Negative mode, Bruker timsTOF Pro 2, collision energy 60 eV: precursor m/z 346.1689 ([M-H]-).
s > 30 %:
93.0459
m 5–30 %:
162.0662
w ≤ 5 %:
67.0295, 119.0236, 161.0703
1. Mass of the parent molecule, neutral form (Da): 347.1758
2. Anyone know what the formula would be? C17H22FN5O2
3. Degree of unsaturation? 9
4. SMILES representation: Cc1cc(CN2CC(F)CC2CN(C)C(=O)Nc2cccnc2)on1
